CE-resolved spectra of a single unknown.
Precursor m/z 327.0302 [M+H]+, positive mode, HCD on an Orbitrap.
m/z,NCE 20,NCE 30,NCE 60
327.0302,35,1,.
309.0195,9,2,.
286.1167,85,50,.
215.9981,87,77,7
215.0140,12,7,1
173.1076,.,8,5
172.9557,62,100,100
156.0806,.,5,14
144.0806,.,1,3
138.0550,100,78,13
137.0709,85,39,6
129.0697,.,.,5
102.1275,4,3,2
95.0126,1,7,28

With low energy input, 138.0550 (C7H8NO2+) is the prominent product ion; with high energy input, 172.9557 (C7H3Cl2O+) is.
Question: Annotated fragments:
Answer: 215.9981 C9H8Cl2NO+, 215.0140 C9H9Cl2N2+, 172.9557 C7H3Cl2O+, 138.0550 C7H8NO2+, 137.0709 C7H9N2O+, 95.0126 C5H3O2+
Question: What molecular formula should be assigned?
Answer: C14H12Cl2N2O3
Question: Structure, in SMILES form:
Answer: O=C(NCCNC(=O)c1ccc(Cl)cc1Cl)c1ccco1
Question: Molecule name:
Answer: N-(2-{[(2,4-dichlorophenyl)carbonyl]amino}ethyl)furan-2-carboxamide
